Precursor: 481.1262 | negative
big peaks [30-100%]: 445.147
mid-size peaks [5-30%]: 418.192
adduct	[M+Cl]-
neutral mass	446.1566
formula	C22H21F3N4O3
smiles	C1CN(C(=O)c2cccc(C(F)(F)F)c2)CCC1c1cc(C(=O)NCc2ccco2)n[nH]1
instrument	Orbitrap ID-X
collision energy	NCE 15
